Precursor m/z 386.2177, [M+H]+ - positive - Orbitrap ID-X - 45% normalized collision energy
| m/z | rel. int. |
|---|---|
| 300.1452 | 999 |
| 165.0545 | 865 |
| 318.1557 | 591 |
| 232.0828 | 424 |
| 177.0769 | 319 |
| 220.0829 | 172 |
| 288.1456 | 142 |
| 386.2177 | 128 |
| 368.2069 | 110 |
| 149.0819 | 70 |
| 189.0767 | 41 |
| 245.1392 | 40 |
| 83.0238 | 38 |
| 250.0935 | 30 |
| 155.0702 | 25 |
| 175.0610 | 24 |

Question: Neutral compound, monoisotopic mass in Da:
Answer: 385.2114
Question: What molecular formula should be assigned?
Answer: C20H27N5O3
Question: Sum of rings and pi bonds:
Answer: 10
Question: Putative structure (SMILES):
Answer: Cc1cn2c3c(=O)n(CC(=O)C(C)(C)C)c(=O)n(C)c3nc2n1C1CCCC1
